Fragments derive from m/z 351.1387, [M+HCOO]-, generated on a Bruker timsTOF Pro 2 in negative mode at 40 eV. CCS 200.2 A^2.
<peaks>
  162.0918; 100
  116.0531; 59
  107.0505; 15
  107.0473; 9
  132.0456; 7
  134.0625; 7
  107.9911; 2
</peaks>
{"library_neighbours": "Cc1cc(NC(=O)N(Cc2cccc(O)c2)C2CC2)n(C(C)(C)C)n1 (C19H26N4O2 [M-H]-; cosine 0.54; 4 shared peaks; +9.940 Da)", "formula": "C16H22N2O2S", "smiles": "Cc1cccc2c1OCCC2NC(=O)NCC1CCCS1"}
